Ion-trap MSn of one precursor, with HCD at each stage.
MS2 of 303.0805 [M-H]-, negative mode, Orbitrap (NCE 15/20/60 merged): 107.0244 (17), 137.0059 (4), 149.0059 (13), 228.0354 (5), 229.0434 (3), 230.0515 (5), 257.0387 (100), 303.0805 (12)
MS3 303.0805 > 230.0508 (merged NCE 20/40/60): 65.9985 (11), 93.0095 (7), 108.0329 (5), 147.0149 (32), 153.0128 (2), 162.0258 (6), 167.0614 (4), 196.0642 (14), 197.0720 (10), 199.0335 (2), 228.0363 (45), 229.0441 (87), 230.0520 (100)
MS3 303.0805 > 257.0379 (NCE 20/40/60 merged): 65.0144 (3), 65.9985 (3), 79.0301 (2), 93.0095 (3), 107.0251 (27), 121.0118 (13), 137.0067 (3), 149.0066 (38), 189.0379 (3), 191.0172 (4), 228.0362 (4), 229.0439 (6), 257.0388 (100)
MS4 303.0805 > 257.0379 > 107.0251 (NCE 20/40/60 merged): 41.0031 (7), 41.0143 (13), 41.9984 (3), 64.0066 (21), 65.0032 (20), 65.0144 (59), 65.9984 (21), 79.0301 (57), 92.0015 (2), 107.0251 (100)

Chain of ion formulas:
C15H15N2O3S- -(C3H5O2)-> C12H10N2OS-
C15H15N2O3S- -(C2H6O)-> C13H9N2O2S- -(C8H6OS)-> C5H3N2O-
FORMULA: C15H16N2O3S
NAME: ETHYL 2-[(4-HYDROXY-6-METHYLPYRIMIDIN-2-YL)SULFANYL]-2-PHENYLACETATE
SMILES: CCOC(=O)C(Sc1nc(=O)cc(C)[nH]1)c1ccccc1
